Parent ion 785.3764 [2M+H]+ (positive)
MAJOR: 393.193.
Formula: C22H24N4O3
Instrument: Bruker timsTOF Pro 2
Collision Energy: 20 eV
Ccs: 273.9
